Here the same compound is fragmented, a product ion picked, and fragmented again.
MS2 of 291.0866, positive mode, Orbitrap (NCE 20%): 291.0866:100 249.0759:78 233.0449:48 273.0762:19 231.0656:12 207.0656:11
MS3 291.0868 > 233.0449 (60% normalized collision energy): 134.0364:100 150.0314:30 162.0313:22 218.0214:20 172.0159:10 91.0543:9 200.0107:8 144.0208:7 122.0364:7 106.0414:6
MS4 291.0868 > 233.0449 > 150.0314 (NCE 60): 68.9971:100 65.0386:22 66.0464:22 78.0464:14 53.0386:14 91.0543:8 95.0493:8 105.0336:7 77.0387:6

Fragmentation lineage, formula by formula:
C15H15O6+ -(C3H6O)-> C12H9O5+
1. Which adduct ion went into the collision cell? [M+H]+
2. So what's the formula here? C15H14O6
3. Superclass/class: Naphthopyranones
4. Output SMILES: COc1cc(O)cc2cc3c(c(O)c12)C(=O)CC(C)(O)O3
5. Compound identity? O8-Demethylfonsecin B
6. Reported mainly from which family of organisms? Trichocomaceae
